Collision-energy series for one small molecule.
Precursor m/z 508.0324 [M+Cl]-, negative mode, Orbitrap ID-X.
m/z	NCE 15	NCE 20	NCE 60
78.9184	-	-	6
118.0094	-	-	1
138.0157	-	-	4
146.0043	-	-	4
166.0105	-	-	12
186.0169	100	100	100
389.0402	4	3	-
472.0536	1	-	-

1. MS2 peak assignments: 186.0169 C8H3F3NO-; 166.0105 C8H2F2NO-
2. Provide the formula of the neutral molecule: C20H13F6N3O2S
3. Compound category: Benzene and substituted derivatives / Benzoic acids and derivatives
4. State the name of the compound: Monepantel
5. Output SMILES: CC(C#N)(COc1cc(C#N)ccc1C(F)(F)F)NC(=O)c1ccc(SC(F)(F)F)cc1
